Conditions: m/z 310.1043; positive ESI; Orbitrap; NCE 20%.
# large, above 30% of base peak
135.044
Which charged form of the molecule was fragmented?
[M+H]+
State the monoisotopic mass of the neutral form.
309.0977
Which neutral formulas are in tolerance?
C8H18F3N3O4S (0.0 ppm), C14H19N3OS2 (+0.2 ppm), C16H14F3NO2 (-2.1 ppm), C12H20ClNO6 (-2.9 ppm), C9H19F4N3S2 (+4.4 ppm); 21 CHNOPSFCl formulas within 5 ppm
Elemental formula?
C16H14F3NO2
Precursor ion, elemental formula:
C16H15F3NO2+
Can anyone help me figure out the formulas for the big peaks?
135.044 C8H7O2+
Give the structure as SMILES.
FC(F)(F)c1ccccc1CNCc1ccc2c(c1)OCO2
